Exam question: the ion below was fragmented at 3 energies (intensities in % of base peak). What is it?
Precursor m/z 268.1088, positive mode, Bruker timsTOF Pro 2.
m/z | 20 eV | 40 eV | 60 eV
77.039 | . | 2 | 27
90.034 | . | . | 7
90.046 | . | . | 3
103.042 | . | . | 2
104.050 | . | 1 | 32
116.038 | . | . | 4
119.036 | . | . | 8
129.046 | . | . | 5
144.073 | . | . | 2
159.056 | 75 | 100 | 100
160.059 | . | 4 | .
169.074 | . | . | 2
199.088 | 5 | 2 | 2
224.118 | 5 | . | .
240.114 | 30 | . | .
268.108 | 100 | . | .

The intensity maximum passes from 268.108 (C15H14N3O2+) at low energy to 159.056 (C9H7N2O+) at high energy.
{"adduct": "[M+H-NH3]+", "formula": "C15H16N4O2", "smiles": "Cn1nc(C(=O)N2CC3CC2(C(N)=O)C3)c2ccccc21"}
